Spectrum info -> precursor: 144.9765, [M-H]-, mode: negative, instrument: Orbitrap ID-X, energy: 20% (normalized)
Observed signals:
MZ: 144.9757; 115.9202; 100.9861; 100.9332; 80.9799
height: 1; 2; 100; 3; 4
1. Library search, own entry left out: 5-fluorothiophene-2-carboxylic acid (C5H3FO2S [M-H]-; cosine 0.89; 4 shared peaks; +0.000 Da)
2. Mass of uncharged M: 145.9838
3. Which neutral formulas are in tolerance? C5H3FO2S (0.0 ppm)
4. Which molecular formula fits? C5H3FO2S
5. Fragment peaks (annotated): 100.9861 C4H2FS-, 80.9799 C4HS-
6. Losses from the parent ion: CO2 (carbon dioxide) to 100.9861
7. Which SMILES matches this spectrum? O=C(O)c1cc(F)cs1
